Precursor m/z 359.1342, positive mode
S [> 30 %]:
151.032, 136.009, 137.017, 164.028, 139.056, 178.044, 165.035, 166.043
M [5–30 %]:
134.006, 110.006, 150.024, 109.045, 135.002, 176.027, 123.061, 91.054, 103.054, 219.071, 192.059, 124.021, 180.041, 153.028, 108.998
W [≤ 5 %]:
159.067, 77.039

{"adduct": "[M+H]+", "formula": "C18H19FN4OS", "diagnostic_ions": "109.045 = fluorobenzyl, 91.054 = benzyl/tropylium", "rdbe": "11", "smiles": "OCc1ccc(F)c(CN2CCN(c3ncnc4ccsc34)CC2)c1", "instrument": "Bruker timsTOF Pro 2", "collision_energy": "60 eV", "ccs": "187.0"}
